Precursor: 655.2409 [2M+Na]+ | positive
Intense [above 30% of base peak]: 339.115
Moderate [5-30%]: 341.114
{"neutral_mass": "316.1257", "formula": "C14H21FN2O3S", "rdbe": "5", "instrument": "Bruker timsTOF Pro 2", "collision_energy": "40 eV", "ccs": "239.1"}
